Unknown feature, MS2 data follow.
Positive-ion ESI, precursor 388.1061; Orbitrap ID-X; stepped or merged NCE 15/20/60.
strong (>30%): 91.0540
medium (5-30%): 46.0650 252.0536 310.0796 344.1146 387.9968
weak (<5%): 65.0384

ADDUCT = [M+H]+
FORMULA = C19H18ClN3O4
SMILES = O=C1Nc2nc(Cl)ccc2C2(CCN(C(=O)OCc3ccccc3)CC2)O1
